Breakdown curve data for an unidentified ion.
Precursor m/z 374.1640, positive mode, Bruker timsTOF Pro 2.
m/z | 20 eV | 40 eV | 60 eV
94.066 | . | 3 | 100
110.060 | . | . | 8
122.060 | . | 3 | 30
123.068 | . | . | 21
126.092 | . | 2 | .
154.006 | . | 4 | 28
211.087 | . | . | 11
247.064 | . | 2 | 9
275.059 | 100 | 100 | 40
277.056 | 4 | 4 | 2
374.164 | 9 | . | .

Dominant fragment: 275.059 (C14H12ClN2O2+) at low energy, 94.066 (C6H8N+) at high energy.
What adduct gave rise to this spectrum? [M+H]+
Which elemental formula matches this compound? C20H24ClN3O2
Give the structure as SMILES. c1cn(C)c(=O)cc1CNc1ccc(C(=O)N2CCCCC2C)c(Cl)c1
Name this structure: 4-({[3-chloro-4-(2-methylpiperidine-1-carbonyl)phenyl]amino}methyl)-1-methyl-1,2-dihydropyridin-2-one
